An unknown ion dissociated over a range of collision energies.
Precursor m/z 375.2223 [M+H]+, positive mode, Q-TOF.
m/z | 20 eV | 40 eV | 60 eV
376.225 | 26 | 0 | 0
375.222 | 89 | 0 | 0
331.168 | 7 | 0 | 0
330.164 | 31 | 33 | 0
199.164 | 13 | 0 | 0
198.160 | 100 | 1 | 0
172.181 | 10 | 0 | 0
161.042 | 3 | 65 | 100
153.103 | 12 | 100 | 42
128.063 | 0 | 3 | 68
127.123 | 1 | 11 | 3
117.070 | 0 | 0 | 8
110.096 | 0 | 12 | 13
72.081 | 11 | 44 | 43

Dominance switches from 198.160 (C10H20N3O+) to 161.042 (C10H9S+) across the collision energy range.
FORMULA	C20H30N4OS
SMILES	CC(NC(=O)NC1CCN(CCN(C)C)CC1)c1cc2ccccc2s1
